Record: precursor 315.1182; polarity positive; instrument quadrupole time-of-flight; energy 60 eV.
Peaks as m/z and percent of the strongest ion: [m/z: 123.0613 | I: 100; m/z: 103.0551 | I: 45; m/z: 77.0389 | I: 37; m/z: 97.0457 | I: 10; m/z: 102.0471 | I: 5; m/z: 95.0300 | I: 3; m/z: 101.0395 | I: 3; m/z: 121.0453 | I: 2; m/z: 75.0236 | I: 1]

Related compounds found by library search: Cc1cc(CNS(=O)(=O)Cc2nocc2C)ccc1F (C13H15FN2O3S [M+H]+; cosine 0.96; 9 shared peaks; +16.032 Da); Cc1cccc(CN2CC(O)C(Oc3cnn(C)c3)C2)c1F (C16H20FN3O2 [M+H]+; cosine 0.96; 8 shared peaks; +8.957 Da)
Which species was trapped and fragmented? [M+H]+
Formula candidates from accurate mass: C14H19FN2O3S (+2.8 ppm), C19H16F2O2 (-2.9 ppm), C14H19F5S (-5.9 ppm), C12H23ClO7 (-7.3 ppm), C15H20FO4P (+8.3 ppm); 52 CHNOPSFCl formulas within 10 ppm
What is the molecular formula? C14H19FN2O3S
Telltale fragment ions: 77.0389 = phenyl
List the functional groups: lactam; sulfonamide; benzene ring; piperazine; aryl fluoride
Structure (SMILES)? CCC1C(=O)NCCN1S(=O)(=O)Cc1ccc(C)cc1F
